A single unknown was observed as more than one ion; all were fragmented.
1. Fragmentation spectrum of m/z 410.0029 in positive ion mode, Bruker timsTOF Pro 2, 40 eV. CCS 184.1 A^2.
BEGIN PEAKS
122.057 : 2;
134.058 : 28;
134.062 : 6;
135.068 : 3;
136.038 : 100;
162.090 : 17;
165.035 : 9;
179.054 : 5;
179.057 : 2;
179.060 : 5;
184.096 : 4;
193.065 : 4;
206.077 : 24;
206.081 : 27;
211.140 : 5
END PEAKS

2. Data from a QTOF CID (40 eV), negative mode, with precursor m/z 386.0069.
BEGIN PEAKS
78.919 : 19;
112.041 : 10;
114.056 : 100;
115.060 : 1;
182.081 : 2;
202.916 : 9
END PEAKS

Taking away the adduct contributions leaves 387.0137 from 410.0029 as [M+Na]+, 387.0142 from 386.0069 as [M-H]-.
1. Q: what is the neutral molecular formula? C15H18BrNO4S
2. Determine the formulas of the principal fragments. from the [M+Na]+ precursor, 206.077 C9H13NNaO3+, 179.054 C10H11OS+, 136.038 C5H7NNaO2+, 134.062 C5H12NOS+, 134.058 C6H9NNaO+
3. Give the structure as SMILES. OC(=O)C1CCN(C(=O)CCCS(=O)c2ccc(Br)cc2)C1
